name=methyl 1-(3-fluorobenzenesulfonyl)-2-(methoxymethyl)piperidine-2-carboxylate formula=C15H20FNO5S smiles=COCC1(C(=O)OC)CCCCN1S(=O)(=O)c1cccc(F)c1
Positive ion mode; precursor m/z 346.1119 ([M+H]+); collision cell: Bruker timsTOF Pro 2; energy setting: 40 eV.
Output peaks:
<mz>112.0759 126.0914 127.0996 95.0294 96.0817 94.0651 97.0893 158.9907 142.0883 82.0658 67.0550 111.0664</mz>
<intensity>100 86 62 45 34 30 19 17 14 11 10 8</intensity>
<ann>"C6H10NO+" "C7H12NO+" "C7H13NO+" "C6H4F+" "C6H10N+" "C6H8N+" "C6H11N+" "" "C7H12NO2+" "" "C5H7+" ""</ann>
CCS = 168.1
